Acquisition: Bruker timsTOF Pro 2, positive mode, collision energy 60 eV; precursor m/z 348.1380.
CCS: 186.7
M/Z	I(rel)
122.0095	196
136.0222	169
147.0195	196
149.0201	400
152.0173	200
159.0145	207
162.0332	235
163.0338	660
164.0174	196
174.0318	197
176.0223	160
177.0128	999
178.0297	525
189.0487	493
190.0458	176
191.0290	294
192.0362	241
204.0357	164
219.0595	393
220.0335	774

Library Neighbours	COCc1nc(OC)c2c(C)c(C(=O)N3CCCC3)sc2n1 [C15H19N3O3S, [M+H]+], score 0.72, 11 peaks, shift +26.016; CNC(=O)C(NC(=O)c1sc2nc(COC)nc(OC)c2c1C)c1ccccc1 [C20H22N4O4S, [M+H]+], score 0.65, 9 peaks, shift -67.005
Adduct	[M+H]+
Formula	C17H21N3O3S
Fragments	192.0362 C9H8N2OS+, 191.0290 C9H7N2OS+, 177.0128 C8H5N2OS+, 164.0174 C8H6NOS+, 163.0338 C8H7N2S+
Smiles	COCc1nc(OC)c2c(C)c(C(=O)N3CCC34CCC4)sc2n1
